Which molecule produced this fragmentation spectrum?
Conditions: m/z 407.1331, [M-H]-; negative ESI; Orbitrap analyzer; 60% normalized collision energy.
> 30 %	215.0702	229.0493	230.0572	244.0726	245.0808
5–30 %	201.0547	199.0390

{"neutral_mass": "408.1420", "formula": "C20H24O9", "rdbe": "9", "class": "Organic oxygen compounds > Organooxygen compounds", "np_class": "Polyketides > Naphthalenes", "groups": "ketone, phenol, alcohol, methoxy, glycoside, benzene ring", "name": "Tinnevellin glucoside", "smiles": "COc1cc(OC2OC(CO)C(O)C(O)C2O)cc2cc(C)c(C(C)=O)c(O)c12"}
